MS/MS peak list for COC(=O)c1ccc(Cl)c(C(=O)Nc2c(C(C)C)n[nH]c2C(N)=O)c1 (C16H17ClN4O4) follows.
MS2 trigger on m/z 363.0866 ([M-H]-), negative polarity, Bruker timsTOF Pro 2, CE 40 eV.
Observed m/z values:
idx,Peak m/z,INTENSITY [%]
1,345.0761,4
2,284.1049,5
3,268.0720,4
4,266.0434,4
5,241.0473,8
6,225.0897,2
7,197.0854,3
8,193.0720,20
9,175.0634,6
10,150.0675,100
11,149.0828,6
12,135.0434,4
CCS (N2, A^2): 197.3
